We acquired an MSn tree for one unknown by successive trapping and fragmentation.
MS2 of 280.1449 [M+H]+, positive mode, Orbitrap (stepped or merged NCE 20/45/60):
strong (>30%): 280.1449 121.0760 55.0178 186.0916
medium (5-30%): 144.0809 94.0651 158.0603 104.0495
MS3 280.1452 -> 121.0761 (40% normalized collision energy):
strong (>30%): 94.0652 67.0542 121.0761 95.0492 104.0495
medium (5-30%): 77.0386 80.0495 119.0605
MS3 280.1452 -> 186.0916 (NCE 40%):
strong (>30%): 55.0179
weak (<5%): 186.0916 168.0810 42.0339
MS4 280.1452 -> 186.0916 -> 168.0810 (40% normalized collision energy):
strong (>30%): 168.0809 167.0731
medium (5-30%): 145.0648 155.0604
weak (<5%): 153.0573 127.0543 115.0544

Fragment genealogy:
C17H18N3O+ -(C10H9NO)-> C7H9N2+
C17H18N3O+ -(C5H6N2)-> C12H12NO+ -(H2O)-> C12H10N+
Q: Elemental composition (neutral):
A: C17H17N3O
Q: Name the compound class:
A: N-alkylindoles
Q: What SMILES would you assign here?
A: C1Cc2nc[nH]c2CC1C(=O)c1cn(C)c2ccccc12
Q: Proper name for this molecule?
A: Ramosetron
